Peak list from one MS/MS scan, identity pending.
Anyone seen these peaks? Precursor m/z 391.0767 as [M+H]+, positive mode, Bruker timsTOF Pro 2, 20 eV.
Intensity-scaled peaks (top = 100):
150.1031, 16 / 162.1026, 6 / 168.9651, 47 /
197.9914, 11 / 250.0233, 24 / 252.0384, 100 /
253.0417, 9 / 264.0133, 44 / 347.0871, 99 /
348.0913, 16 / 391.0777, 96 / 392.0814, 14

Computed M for [M+H]+: 391.0767 - 1.0073 = 390.0694
The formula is C17H19BrN4O2 (+0.7 ppm, RDBE 10).
Product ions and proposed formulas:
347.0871 C16H20BrN4+, loss of carbon dioxide (CO2)
252.0384 C12H15BrN+, loss of C5H5N3O2
250.0233 C12H13BrN+, loss of C5H7N3O2
168.9651 C7H6Br+, loss of C10H14N4O2
150.1031 C8H12N3+, loss of C9H8BrNO2
Fragment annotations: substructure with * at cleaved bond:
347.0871 *c1ccc(NC2CCN(Cc3ccc(Br)cc3)CC2)nn1
252.0384 *C1CCN(Cc2ccc(Br)cc2)CC1
250.0233 *C1CCN(Cc2ccc(Br)cc2)CC1
168.9651 *Cc1ccc(Br)cc1
Best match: O=C(O)c1ccc(NC2CCN(Cc3ccc(Br)cc3)CC2)nn1 [C17H19BrN4O2]
